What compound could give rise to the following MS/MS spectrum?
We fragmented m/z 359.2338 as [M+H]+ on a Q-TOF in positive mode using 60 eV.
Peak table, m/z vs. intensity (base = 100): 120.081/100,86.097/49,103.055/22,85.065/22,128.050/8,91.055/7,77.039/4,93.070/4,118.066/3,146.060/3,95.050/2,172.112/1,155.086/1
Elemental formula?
C21H30N2O3
Enter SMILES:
COC1(CC(=O)NC(Cc2ccccc2)C(=O)N2CCCCC2)CCC1
